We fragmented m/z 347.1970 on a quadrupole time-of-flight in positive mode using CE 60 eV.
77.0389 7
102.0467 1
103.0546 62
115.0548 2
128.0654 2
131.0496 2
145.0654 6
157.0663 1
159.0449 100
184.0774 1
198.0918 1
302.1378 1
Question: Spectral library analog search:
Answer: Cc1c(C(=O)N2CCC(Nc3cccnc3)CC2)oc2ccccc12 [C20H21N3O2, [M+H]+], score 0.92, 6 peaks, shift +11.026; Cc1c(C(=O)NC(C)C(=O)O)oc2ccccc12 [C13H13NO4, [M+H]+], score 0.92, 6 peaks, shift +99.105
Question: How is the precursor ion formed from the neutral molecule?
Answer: [M+H]+
Question: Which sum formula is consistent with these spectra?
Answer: C19H26N2O4
Question: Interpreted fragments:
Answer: 159.0449 C10H7O2+; 103.0546 C8H7+; 77.0389 C6H5+
Question: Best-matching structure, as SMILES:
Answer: COCC1(CN(C)C)COCCN1C(=O)c1cc2c(C)cccc2o1
